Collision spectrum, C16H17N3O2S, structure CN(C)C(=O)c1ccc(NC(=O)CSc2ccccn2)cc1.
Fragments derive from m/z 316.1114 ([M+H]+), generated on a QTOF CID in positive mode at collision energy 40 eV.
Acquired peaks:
MZ <- c(78.034, 120.045, 124.022, 152.017)
h <- c(10, 3, 100, 20)
assignment <- c("C5H4N+", "C7H6NO+", "C6H6NS+", "C7H6NOS+")
